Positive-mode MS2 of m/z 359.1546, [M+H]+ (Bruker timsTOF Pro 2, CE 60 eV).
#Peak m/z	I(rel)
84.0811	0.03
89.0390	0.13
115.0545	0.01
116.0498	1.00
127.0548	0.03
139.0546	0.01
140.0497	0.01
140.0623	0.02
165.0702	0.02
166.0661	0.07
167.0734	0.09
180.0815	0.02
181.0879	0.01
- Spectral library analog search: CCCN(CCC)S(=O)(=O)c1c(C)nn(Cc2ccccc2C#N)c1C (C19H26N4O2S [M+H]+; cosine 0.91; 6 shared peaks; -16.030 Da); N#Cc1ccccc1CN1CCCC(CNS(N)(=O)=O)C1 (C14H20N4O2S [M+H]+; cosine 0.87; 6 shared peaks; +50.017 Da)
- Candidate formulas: C18H22N4O2S (+2.7 ppm), C10H18F4N8O2 (-4.4 ppm), C11H19FN10OS (+7.0 ppm); 76 CHNOPSFCl formulas within 10 ppm
- Formula: C18H22N4O2S
- Anything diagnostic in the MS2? 84.0811 = tetrahydropyridinium (piperidine type)
- Predicted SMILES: Cc1nn(Cc2ccccc2C#N)c(C)c1S(=O)(=O)N1CCCCC1
- Any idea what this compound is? 2-{[3,5-dimethyl-4-(piperidine-1-sulfonyl)-1H-pyrazol-1-yl]methyl}benzonitrile
